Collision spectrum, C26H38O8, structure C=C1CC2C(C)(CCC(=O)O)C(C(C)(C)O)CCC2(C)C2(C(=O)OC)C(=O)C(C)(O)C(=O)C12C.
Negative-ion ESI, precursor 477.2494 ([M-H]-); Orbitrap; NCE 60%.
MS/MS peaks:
peakList <- data.frame(mz = c(57.0341, 59.0134, 107.0497, 109.0654, 121.0653, 123.0447, 136.0525, 149.0239, 149.0602, 150.0315, 164.0475, 165.0550, 181.0500, 206.0571, 313.1427, 329.1737),
  intensity = c(42, 24, 15, 19, 18, 42, 29, 16, 28, 15, 15, 16, 24, 16, 19, 100),
  ion = c("C3H5O-", "C2H3O2-", "C7H7O-", "C7H9O-", "C8H9O-", "C7H7O2-", "C8H8O2-", "C8H5O3-", "C9H9O2-", "C8H6O3-", "C9H8O3-", "C9H9O3-", "C9H9O4-", "C11H10O4-", "C19H21O4-", "C20H25O4-"))
